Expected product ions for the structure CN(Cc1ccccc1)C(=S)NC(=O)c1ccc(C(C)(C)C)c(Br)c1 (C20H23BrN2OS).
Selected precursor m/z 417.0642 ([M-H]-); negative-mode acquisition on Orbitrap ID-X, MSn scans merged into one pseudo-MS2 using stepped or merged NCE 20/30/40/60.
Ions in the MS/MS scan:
# abundant
57.975 78.918 417.062
# less abundant
190.020 205.043
# low abundance
399.051
